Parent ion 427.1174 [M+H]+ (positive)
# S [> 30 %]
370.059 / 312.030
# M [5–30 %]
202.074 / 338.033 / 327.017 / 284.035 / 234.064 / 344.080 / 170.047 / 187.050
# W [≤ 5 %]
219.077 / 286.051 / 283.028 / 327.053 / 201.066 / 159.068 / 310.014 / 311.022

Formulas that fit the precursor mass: C14H16ClF5N8 (-1.3 ppm), C21H19ClN4O4 (+1.5 ppm), C18H26Cl2F2N2OS (-2.3 ppm), C17H23ClF3N2O3P (+3.4 ppm); 132 CHNOPSFCl formulas within 5 ppm. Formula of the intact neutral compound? C21H19ClN4O4. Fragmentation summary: 370.059 C18H13ClN3O4+, 344.080 C17H15ClN3O3+, 338.033 C17H9ClN3O3+. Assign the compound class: Organoheterocyclic compounds > Quinolines and derivatives > Quinoline carboxamides. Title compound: Lenvatinib. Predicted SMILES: C1CC1NC(=O)Nc1ccc(Oc2ccnc3cc(OC)c(C(N)=O)cc23)cc1Cl. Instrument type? Orbitrap ID-X. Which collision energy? NCE 60%.
